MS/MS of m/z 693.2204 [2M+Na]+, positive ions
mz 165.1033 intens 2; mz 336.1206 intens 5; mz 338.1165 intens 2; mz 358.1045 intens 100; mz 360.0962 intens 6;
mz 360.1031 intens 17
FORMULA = C15H18ClN5O2
PRECURSOR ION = C30H36Cl2N10NaO4+
SMILES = c1(Cl)cnccc1C(=O)N1CCCCC1c1nc(COC)n[nH]1
INSTRUMENT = Bruker timsTOF Pro 2
COLLISION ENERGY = 40 eV
CCS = 248.6
